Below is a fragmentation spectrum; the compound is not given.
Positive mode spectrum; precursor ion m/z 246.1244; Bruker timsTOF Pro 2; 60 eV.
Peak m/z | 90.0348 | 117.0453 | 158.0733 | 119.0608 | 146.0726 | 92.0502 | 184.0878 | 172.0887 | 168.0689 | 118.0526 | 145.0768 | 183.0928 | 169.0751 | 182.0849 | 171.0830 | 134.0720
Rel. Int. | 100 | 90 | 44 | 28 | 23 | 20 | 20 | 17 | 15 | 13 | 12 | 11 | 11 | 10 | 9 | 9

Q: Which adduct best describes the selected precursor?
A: [M+H]+
Q: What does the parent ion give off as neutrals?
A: C4H8O2 (C4H8O2) to 158.0733
Q: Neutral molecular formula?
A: C13H15N3O2
Q: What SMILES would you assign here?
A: Cc1ccc(C#N)c(N2CCCC(C(=O)O)C2)n1
